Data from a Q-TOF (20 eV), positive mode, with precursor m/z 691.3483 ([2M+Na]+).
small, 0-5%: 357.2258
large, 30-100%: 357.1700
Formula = C20H22N4O
